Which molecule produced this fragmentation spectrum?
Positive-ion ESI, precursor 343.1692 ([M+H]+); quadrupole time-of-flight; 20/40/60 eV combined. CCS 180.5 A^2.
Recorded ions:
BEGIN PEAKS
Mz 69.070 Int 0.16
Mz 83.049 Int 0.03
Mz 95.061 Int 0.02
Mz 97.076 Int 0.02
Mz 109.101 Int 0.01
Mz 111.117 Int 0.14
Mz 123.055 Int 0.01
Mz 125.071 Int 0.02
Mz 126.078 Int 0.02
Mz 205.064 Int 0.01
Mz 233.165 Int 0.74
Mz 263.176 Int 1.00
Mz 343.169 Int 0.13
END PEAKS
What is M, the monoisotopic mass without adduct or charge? 342.1613. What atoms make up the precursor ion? C16H27N2O4S+. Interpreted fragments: 263.176 C15H23N2O2+; 233.165 C14H21N2O+; 111.117 C8H15+; 69.070 C5H9+. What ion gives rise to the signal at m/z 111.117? C8H15+. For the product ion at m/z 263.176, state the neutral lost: CH4O2S. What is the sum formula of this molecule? C16H26N2O4S. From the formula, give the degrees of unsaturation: 5. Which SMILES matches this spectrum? CC1(C)CCC(c2nc(C3(S(C)(=O)=O)CCOCC3)no2)CC1.
